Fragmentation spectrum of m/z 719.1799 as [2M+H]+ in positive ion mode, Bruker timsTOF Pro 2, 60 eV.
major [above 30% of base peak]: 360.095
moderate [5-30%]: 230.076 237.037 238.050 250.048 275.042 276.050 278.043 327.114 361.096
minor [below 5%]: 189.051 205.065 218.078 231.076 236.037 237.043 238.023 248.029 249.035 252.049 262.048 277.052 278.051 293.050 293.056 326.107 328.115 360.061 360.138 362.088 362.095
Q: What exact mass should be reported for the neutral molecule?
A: 359.0875
Q: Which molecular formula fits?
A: C16H17N5OS2
Q: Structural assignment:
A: Nc1nc(SCc2nnc(C3CC3)o2)nc2sc3c(c12)CCCC3
